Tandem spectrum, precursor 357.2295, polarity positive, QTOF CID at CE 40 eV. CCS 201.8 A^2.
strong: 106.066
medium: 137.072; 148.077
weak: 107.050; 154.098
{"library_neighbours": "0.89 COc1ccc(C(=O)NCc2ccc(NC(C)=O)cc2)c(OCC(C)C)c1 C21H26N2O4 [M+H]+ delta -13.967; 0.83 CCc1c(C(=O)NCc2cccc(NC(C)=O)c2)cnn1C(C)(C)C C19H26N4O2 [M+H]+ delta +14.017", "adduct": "[M+H]+", "formula": "C20H28N4O2", "precursor_ion": "C20H29N4O2+", "fragments": "148.077 C9H10NO+; 137.072 C7H9N2O+; 106.066 C7H8N+", "smiles": "CC(=O)Nc1ccc(CNC(=O)c2cc(C(C)C)n(C(C)(C)C)n2)cc1"}
